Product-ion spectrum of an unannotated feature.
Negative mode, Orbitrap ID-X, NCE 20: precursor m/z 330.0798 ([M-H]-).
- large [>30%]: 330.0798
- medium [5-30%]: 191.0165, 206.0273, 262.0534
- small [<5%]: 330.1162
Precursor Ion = C17H16NO4S-
Fragments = 262.0534 C13H12NO3S-; 206.0273 C10H8NO2S-; 191.0165 C10H7O2S-
Formula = C17H17NO4S
Rdbe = 10
Smiles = CC(O)(CNS(=O)(=O)c1cccc2ccccc12)c1ccco1
